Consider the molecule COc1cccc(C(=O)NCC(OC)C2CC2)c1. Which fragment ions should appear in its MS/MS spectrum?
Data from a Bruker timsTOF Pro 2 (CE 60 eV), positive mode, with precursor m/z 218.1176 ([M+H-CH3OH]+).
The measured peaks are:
strong (>30%): 77.0388 92.0264
medium (5-30%): 63.0233 107.0494
weak (<5%): 62.0149 64.0307 79.0547
CCS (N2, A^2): 147.6
